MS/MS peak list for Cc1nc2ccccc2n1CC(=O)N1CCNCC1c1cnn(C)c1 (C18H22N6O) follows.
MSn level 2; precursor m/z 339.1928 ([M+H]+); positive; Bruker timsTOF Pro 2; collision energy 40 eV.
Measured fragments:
84.0693  3 / 85.0766  4 / 95.0613  13 / 109.0767  8 / 124.0878  5 / 131.0612  5 / 133.0771  13 / 136.0879  8 / 145.0768  60 / 150.1038  4 / 162.1037  3 / 165.1143  3 / 167.1301  5 / 173.0721  100 / 179.1306  4 / 190.0986  3 / 202.0984  5 / 207.1250  9 / 216.1141  40 / 339.1941  9
